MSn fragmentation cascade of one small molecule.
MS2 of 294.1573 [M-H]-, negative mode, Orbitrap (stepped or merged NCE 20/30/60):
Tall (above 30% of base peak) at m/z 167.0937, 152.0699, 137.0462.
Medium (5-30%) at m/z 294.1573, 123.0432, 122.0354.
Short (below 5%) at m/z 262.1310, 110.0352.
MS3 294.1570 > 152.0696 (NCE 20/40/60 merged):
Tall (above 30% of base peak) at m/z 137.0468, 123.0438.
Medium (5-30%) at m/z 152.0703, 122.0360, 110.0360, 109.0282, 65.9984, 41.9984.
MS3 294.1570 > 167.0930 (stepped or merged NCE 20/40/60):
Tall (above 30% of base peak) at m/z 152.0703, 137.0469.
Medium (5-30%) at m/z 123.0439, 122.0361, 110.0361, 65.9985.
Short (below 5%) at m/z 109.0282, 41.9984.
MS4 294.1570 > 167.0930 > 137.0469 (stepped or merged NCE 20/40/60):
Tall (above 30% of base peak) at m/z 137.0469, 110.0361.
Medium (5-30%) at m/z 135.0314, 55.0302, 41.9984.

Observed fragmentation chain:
C13H20N5O3- -(C7H12NO2)-> C6H8N4O-
C13H20N5O3- -(C6H9NO2)-> C7H11N4O- -(C2H6)-> C5H5N4O-
Molecular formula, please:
C13H21N5O3
Enter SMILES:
C1(C)(NC(=O)Nc2c(OC)ncnc2N(C)C)CCOC1
